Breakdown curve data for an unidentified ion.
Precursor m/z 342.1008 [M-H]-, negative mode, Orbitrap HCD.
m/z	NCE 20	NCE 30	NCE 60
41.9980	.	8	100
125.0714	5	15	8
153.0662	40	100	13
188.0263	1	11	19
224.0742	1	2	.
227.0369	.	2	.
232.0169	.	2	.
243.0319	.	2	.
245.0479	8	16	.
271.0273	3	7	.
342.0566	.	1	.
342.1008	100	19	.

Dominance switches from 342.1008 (C18H17ClN3O2-) to 41.9980 (CNO-) across the collision energy range.
Question: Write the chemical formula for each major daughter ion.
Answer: 245.0479 C13H10ClN2O-, 153.0662 C7H9N2O2-, 125.0714 C6H9N2O-, 41.9980 CNO-
Question: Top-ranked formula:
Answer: C18H18ClN3O2
Question: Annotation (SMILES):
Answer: O=C(CNC(=O)c1cncc(-c2ccc(Cl)cc2)c1)NCC1CC1
